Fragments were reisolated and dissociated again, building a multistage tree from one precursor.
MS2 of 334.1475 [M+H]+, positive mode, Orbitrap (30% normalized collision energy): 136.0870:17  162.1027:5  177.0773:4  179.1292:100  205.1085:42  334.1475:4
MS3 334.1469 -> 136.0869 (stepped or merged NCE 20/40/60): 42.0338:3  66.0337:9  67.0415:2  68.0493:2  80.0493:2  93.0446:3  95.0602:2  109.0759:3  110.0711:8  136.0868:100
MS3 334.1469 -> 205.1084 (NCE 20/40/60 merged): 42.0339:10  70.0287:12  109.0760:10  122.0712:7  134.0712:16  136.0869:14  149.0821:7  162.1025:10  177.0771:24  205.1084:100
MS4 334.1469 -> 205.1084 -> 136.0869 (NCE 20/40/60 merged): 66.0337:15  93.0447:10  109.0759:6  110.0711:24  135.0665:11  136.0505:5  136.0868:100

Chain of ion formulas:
C16H18F2N5O+ -(C9H8F2N2O)-> C7H10N3+
C16H18F2N5O+ -(C6H5F2N)-> C10H13N4O+ -(C3H3NO)-> C7H10N3+
What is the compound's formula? C16H17F2N5O. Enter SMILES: Cc1ccc(N2CCN(C(=O)Nc3cc(F)cc(F)c3)CC2)nn1.
